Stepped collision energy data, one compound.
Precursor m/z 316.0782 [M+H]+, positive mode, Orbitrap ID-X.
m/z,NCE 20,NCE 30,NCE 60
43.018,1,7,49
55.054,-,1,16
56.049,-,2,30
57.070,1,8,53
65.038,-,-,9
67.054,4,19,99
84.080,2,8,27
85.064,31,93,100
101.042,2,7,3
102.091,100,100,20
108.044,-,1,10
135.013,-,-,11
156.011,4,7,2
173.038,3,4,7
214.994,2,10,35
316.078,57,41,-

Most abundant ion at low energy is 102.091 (C5H12NO+); at high energy it is 85.064 (C5H9O+).
Fragments	214.994 C7H7N2O2S2+; 135.013 C7H5NS+; 102.091 C5H12NO+; 85.064 C5H9O+; 84.080 C5H10N+; 67.054 C5H7+; 57.070 C4H9+; 56.049 C3H6N+
Formula	C12H17N3O3S2
Name	4-({[(tetrahydro-2-furanylmethyl)amino]carbothioyl}amino)benzenesulfonamide
Smiles	NS(=O)(=O)c1ccc(NC(=S)NCC2CCCO2)cc1
